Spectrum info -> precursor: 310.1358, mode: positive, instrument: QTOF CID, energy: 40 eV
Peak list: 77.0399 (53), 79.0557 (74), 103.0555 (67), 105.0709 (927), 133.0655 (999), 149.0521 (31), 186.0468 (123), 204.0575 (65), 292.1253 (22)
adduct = [M+H]+
formula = C18H16FN3O
smiles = Cc1cccc(C(=O)Nc2c[nH]nc2-c2ccccc2F)c1C
